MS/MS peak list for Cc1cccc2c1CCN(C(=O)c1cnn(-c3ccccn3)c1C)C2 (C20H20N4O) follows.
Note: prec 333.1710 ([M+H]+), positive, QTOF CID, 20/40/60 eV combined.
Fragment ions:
strong (>30%): 186.0673 [C10H8N3O+] 333.1717 [C20H21N4O+]
medium (5-30%): 78.0352 [C5H4N+] 145.0407 [C8H5N2O+] 156.0817 [C11H10N+] 174.0925 [C11H12NO+]
weak (<5%): 91.0554 [C7H7+]
CCS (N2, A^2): 183.8
